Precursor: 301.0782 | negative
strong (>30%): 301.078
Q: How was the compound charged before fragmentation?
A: [M-H]-
Q: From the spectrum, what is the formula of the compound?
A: C13H19ClN2O2S
Q: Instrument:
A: Orbitrap ID-X
Q: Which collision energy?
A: NCE 20%
